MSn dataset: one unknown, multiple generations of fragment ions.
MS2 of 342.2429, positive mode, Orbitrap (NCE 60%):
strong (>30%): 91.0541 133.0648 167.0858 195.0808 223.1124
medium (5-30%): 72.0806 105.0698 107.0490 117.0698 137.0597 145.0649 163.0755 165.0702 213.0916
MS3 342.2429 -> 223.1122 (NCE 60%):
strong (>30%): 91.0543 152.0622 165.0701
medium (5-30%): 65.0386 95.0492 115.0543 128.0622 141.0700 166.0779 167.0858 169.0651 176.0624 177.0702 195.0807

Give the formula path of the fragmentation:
C22H32NO2+ -(C6H17NO)-> C16H15O+
ADDUCT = [M+H]+
FORMULA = C22H31NO2
SMILES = CC(C)N(CCC(c1ccccc1)c1cc(CO)ccc1O)C(C)C
NAME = Desfesoterodine
